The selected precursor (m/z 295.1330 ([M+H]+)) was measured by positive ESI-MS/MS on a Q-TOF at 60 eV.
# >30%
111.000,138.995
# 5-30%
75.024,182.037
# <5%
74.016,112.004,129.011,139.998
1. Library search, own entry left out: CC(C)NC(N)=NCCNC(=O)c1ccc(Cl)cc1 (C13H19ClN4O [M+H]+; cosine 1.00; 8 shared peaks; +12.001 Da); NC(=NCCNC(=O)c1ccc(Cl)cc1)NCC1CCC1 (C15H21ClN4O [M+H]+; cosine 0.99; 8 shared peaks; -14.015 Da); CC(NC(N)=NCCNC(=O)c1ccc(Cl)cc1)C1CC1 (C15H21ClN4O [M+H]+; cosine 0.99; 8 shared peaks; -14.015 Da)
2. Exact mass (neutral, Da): 294.1247
3. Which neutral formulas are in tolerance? C10H20FN4O3P (+0.1 ppm), C11H20ClFN4O2 (-0.5 ppm), C14H19ClN4O (+3.3 ppm), C12H15FN6O2 (+5.7 ppm), C9H16F6N4 (-7.5 ppm); 32 CHNOPSFCl formulas within 10 ppm
4. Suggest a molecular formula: C14H19ClN4O
5. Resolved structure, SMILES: NC(=NCCNC(=O)c1ccc(Cl)cc1)NCC1CC1
